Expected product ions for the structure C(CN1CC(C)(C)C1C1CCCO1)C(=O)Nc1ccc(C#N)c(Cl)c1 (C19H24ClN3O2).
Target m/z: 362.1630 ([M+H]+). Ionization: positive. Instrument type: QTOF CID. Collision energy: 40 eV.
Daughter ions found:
84.045  5.6 <C4H6NO+> / 93.070  14.0 <C7H9+> / 95.086  3.4 <C7H11+> / 97.065  26.0 <C6H9O+> / 98.097  4.7 <C6H12N+> / 121.102  3.9 <C9H13+> / 122.098  2.9 <C8H12N+> / 124.113  3.8 <C8H14N+> / 138.128  8.6 <C9H16N+> / 139.112  48.2 <C9H15O+> /
150.128  6.0 <C10H16N+> / 151.006  3.3 <C7H4ClN2+> / 168.139  100.0 <C10H18NO+> / 179.001  9.1 <C8H4ClN2O+> / 207.032  3.2 <C10H8ClN2O+> / 362.163  4.6 <C19H25ClN3O2+>
